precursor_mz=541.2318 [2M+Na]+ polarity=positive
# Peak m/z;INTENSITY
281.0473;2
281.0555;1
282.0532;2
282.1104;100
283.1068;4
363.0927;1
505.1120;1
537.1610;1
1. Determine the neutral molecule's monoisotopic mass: 259.1208
2. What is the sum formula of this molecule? C15H17NO3
3. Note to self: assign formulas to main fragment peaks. 282.1104 C15H17NNaO3+
4. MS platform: Bruker timsTOF Pro 2
5. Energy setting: 20 eV
6. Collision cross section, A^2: 218.2
